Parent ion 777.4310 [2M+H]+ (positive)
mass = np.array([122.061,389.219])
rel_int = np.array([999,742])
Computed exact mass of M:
388.2111
Empirical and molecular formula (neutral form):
C20H28N4O4
Formula, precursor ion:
C40H57N8O8+
Assign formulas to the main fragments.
122.061 C7H8NO+
Proposed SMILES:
COC1(c2nc(C3CCOCC3)no2)CCN(C(=O)c2ccc(C)n2C)CC1
Instrument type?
Bruker timsTOF Pro 2
Which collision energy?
stepped 20/40/60 eV
Collision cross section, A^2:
292.1
